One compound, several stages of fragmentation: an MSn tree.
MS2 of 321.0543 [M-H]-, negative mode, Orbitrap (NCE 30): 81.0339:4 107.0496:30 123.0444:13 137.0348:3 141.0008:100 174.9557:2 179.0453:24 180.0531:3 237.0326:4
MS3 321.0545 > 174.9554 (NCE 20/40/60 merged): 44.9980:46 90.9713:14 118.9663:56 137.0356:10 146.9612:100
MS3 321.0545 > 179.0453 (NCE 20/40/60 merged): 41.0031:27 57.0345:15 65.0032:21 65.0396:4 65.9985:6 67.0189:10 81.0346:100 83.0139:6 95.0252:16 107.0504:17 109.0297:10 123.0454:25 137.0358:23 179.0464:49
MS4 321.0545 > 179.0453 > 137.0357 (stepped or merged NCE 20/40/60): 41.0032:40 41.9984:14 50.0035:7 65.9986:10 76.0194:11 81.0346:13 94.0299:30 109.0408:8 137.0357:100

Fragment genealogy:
C14H13N2O5S- -(C6H6O2S)-> C8H7N2O3- -(C2H2O)-> C6H5N2O2-
Formula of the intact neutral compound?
C14H14N2O5S
Q: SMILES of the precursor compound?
CC(=NNS(=O)(=O)c1ccccc1)c1c(O)cc(C)oc1=O
What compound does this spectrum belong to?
N'-[1-(4-hydroxy-6-methyl-2-oxo-2H-pyran-3-yl)ethylidene]benzenesulfonohydrazide
